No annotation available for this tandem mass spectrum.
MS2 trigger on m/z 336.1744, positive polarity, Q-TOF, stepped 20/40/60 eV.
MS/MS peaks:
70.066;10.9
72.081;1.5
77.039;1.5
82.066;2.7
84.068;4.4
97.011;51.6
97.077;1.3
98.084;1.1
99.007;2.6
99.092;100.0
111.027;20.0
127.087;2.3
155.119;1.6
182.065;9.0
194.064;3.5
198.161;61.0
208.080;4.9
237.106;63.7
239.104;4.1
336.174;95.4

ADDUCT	[M+H]+
FORMULA	C17H25N3O2S
NAME	1-{4-[2-oxo-2-(pyrrolidin-1-yl)ethyl]piperazin-1-yl}-3-(thiophen-3-yl)propan-1-one
SMILES	O=C(CCc1ccsc1)N1CCN(CC(=O)N2CCCC2)CC1
